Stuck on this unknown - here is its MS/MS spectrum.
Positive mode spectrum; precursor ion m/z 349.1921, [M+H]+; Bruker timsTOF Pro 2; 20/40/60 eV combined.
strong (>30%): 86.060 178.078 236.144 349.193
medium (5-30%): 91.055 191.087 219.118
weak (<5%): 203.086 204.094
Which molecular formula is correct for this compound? C22H24N2O2. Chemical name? N-({tetracyclo[6.6.2.0^{2,7}.0^{9,14}]hexadeca-2,4,6,9,11,13-hexaen-15-yl}methyl)morpholine-3-carboxamide. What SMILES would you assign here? O=C(NCC1CC2c3ccccc3C1c1ccccc12)C1COCCN1.
